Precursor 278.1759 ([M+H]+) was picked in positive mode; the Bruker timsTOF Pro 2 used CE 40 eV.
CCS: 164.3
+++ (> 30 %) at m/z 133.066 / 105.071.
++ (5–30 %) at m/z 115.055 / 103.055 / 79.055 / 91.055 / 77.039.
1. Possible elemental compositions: C9H23N7OS (+0.5 ppm), C16H23NO3 (+3.0 ppm), C14H25F2NS (+3.8 ppm), C13H27NO3S (-9.2 ppm); 9 CHNOPSFCl formulas within 10 ppm
2. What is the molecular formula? C16H23NO3
3. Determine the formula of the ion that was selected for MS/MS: C16H24NO3+
4. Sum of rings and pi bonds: 6
5. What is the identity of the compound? 2-ethyl-N-[3-hydroxy-2-(oxolan-3-yl)propyl]benzamide
6. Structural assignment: CCc1ccccc1C(=O)NCC(CO)C1CCOC1
